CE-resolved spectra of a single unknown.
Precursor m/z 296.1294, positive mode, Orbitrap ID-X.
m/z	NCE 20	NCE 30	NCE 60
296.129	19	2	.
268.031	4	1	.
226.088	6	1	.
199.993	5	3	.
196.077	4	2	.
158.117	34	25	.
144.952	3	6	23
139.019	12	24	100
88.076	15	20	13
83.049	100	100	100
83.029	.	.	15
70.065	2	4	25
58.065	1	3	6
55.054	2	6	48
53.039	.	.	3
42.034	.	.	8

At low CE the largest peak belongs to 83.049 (C5H7O+); by high CE, 139.019 (C7H4FO2+) is largest.
{"adduct": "[M+H]+", "fragments": "158.117 C8H16NO2+; 139.019 C7H4FO2+; 88.076 C4H10NO+; 83.049 C5H7O+; 83.029 C5H4F+; 70.065 C4H8N+; 55.054 C4H7+", "formula": "C15H18FNO4", "smiles": "CC1CN(C(=O)c2c(O)cccc2F)CC2(CCOC2)O1"}
